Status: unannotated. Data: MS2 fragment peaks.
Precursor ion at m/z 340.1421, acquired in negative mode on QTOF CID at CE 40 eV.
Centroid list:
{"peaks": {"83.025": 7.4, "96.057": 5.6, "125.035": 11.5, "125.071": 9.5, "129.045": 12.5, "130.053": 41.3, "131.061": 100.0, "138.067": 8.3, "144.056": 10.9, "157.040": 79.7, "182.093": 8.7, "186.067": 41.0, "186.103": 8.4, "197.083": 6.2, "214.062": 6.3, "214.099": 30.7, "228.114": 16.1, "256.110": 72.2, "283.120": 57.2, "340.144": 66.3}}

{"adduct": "[M-H]-", "formula": "C17H19N5O3", "name": "2-(1H-indazol-6-yl)-1-[(2R,6R)-2-methyl-6-(5-methyl-1,3,4-oxadiazol-2-yl)morpholin-4-yl]ethan-1-one", "smiles": "Cc1nnc(C2CN(C(=O)Cc3ccc4cn[nH]c4c3)CC(C)O2)o1"}
